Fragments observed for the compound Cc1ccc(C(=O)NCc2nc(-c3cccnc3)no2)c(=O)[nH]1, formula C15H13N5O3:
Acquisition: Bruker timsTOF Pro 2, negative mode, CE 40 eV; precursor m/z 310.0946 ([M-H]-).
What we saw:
strong (>30%): 108.0454 [C6H6NO-] 133.0409 163.0515
medium (5-30%): 71.0239 [C2H3N2O-] 151.0515 152.0343 188.0437 [C9H6N3O2-]
weak (<5%): 106.0302 [C6H4NO-] 136.0368 136.0390 [C7H6NO2-] 152.0390
CCS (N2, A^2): 179.0
